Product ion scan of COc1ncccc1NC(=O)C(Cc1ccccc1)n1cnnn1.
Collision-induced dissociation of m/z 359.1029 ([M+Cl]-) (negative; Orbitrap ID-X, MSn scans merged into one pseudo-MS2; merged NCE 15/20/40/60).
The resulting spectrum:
[41.014, 14],[69.020, 100] CHN4-,[108.033, 15],[123.056, 3] C6H7N2O-
[135.020, 3] C6H3N2O2-,[161.047, 4],[189.041, 6],[204.065, 8]
[221.072, 7] C14H9N2O-,[253.098, 12] C15H13N2O2-,[295.120, 6],[323.126, 68] C16H15N6O2-
